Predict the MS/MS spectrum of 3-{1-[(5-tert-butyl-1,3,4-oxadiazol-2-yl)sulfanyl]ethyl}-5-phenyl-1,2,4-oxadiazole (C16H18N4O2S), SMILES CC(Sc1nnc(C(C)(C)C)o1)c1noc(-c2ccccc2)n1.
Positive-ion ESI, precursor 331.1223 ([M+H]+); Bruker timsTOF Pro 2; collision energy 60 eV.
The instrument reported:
77.039 100 C6H5+
102.997 6 C2H3N2OS+
103.042 12
104.050 19
105.034 70
159.059 2 C6H11N2OS+
173.071 3 C10H9N2O+
CCS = 180.7
